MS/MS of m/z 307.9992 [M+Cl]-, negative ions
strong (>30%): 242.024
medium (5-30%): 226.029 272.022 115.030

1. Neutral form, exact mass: 273.0305
2. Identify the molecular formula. C13H8ClN3O2
3. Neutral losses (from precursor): ClH (hydrogen chloride) to 272.022
4. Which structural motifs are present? nitro, benzene ring, imidazole, aryl chloride
5. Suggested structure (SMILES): Clc1ccc(-c2nc3ccc([N+](=O)[O-])cc3[nH]2)cc1
6. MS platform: Orbitrap ID-X
7. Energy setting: NCE 60%
